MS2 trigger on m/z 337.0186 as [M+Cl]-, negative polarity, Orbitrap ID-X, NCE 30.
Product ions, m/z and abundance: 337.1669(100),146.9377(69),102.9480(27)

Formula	C12H15ClN2O3S
Precursor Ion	C12H15Cl2N2O3S-
Groups	amide; aniline nitrogen; sulfonamide; benzene ring; aryl chloride
Smiles	CCC(=O)Nc1ccc(Cl)c(N2CCCS2(=O)=O)c1
